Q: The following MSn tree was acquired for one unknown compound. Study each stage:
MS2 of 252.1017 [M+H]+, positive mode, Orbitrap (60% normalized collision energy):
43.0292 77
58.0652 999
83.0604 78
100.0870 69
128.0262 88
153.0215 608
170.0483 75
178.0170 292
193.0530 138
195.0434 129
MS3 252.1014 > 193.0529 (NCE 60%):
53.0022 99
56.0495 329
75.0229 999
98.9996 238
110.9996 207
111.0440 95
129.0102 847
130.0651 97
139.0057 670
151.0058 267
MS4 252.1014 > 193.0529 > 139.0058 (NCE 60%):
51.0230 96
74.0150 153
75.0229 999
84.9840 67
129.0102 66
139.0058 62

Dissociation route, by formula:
C11H15ClN5+ -(CH5N3)-> C10H10ClN2+ -(C4H6)-> C6H4ClN2+
formula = C11H14ClN5
class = Organoheterocyclic compounds > Triazines > Aminotriazines
smiles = CC1(C)N=C(N)N=C(N)N1c1ccc(Cl)cc1
name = Cycloguanil
